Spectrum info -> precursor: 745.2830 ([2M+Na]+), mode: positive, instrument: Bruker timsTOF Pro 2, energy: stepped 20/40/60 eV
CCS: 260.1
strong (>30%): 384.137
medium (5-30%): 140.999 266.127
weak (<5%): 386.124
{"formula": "C18H23N3O3S", "groups": "amide, sulfone, benzene ring, pyrazole", "smiles": "c1(NC(=O)CCc2cccc(C)c2)cc(C)nn1C1CCS(=O)(=O)C1"}
